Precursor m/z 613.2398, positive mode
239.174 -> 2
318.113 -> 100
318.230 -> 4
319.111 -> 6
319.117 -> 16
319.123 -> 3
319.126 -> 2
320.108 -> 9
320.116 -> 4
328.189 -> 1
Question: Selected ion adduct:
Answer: [2M+Na]+
Question: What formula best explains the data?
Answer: C15H21NO3S
Question: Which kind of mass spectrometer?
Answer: Bruker timsTOF Pro 2
Question: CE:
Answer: 20 eV
Question: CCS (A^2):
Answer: 236.1
